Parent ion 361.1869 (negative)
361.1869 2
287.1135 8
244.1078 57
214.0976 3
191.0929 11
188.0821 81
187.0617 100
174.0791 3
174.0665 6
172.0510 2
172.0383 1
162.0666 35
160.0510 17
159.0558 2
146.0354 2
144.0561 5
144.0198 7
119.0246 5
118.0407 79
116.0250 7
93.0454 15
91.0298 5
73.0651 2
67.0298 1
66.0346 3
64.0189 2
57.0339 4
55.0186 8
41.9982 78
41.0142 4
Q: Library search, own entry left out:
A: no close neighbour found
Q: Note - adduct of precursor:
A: [M-H]-
Q: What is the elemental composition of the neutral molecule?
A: C18H26N4O4
Q: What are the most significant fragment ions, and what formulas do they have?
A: 244.1078 C13H14N3O2-, 188.0821 C10H10N3O-, 187.0617 C9H7N4O-, 162.0666 C8H8N3O-, 160.0510 C8H6N3O-, 118.0407 C6H4N3-, 93.0454 C5H5N2-, 41.9982 CNO-
Q: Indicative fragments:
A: 41.9982 = cyanate
Q: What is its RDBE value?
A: 8
Q: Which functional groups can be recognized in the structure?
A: amide; carbamate; pyridine
Q: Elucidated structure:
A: CC(C)C(=O)Nc1ncccc1C(=O)NC1CN(C(=O)OC(C)(C)C)C1
Q: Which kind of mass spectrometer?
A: Orbitrap ID-X, MSn scans merged into one pseudo-MS2
Q: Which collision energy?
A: NCE 20/30/40/60 merged
